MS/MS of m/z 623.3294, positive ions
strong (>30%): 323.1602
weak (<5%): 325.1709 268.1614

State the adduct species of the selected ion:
[2M+Na]+
Anyone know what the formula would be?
C15H20N6O
Assigned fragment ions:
323.1602 C15H20N6NaO+
Instrument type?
Bruker timsTOF Pro 2
CE:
40 eV
Collision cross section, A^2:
248.7
